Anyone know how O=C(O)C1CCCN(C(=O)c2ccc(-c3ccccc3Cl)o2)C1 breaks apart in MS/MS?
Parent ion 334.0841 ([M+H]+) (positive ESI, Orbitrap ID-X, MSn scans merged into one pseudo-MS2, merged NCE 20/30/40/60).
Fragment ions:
strong (>30%): 149.0152 [C9H6Cl+] 205.0052 [C11H6ClO2+]
medium (5-30%): 88.0307 94.0651 [C6H8N+] 113.0385 [C9H5+] 114.0463 [C9H6+] 132.0569 316.0735 [C17H15ClNO3+] 334.0838 [C17H17ClNO4+]
weak (<5%): 63.0229 [C5H3+] 67.0541 [C5H7+] 72.9839 84.0807 [C5H10N+] 98.9995 112.0757 [C6H10NO+] 128.0705 [C6H10NO2+] 156.0654 [C7H10NO3+] 174.0761 288.0789 [C16H15ClNO2+]
